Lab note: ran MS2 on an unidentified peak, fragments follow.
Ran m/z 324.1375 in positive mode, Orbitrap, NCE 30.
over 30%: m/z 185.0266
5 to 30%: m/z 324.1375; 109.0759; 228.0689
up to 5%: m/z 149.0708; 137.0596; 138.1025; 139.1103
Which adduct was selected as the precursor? [M+H]+. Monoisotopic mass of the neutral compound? 323.1304. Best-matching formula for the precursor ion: C15H22N3O3S+. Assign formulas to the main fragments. 228.0689 C10H14NO3S+; 185.0266 C8H9O3S+; 109.0759 C6H9N2+. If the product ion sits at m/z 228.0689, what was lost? C5H8N2. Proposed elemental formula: C15H21N3O3S. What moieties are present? sulfonamide; benzene ring; pyrazole. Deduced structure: CCOc1ccc(S(=O)(=O)N(C)Cc2cnn(CC)c2)cc1.
